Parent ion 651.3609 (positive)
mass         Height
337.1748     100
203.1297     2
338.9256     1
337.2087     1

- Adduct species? [2M+Na]+
- So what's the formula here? C16H22N6O
- Label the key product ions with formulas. 337.1748 C16H22N6NaO+
- Structural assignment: CCN1CCN(C(=O)Nc2cnccc2C)CC1c1ncc[nH]1
- Which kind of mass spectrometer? Bruker timsTOF Pro 2
- Energy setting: 20 eV
- Collision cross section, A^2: 239.9
